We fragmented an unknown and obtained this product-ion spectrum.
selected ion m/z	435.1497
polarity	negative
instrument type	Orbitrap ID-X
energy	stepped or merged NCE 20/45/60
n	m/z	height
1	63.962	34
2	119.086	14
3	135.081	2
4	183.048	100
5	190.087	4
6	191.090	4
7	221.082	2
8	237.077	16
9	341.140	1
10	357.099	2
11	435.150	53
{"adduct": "[M-H]-", "formula": "C23H24N4O3S", "smiles": "COc1ccc2nc(-c3ccc(C)c(NS(=O)(=O)c4cc(C)c(C)cc4C)c3)cn2n1"}
